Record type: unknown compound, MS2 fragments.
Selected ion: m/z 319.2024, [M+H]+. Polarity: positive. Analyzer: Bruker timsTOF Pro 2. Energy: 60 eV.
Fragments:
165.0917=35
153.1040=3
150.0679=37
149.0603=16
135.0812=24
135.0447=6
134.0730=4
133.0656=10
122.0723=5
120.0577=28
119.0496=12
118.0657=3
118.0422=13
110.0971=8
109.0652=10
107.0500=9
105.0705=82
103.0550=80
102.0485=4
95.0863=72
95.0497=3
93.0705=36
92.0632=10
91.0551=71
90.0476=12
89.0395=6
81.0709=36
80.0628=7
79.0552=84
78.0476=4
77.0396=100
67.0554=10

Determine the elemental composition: C18H26N2O3. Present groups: methoxy; urea; benzene ring; pyrrolidine. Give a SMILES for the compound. COc1ccc(CCNC(=O)N2CCC3(CCC3)C2)c(OC)c1.
